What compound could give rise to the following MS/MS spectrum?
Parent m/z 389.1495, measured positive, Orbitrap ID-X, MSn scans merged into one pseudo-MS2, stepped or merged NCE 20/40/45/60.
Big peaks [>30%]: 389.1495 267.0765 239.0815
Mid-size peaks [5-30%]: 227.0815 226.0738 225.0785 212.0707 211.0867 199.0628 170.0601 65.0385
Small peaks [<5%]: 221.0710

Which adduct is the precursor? [M+H]+
Q: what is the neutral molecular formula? C23H20N2O4
Propose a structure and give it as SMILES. CCc1ccc(OCC(=O)Nc2ccc(-c3nc4ccccc4o3)c(O)c2)cc1
